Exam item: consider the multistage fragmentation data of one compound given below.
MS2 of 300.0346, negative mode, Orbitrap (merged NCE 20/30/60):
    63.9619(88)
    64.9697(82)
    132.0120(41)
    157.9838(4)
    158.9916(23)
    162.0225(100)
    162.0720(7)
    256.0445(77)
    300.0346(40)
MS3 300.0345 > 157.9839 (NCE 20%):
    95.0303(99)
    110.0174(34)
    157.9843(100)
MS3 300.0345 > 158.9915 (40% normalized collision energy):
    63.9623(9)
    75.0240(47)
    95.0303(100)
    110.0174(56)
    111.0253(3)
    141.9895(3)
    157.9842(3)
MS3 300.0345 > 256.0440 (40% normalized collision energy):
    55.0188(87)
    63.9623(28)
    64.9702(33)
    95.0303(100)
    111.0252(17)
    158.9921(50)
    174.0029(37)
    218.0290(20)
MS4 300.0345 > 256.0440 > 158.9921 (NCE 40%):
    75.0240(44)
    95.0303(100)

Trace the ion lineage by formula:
C12H11FNO5S- -(C6H8NO3)-> C6H3FO2S-
C12H11FNO5S- -(CO2)-> C11H11FNO3S- -(C5H7NO)-> C6H4FO2S-
Q: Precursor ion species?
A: [M-H]-
Q: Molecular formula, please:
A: C12H12FNO5S
Q: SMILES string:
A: O=C(O)c1cc(F)cc(S(=O)(=O)N2CCOC3CC32)c1
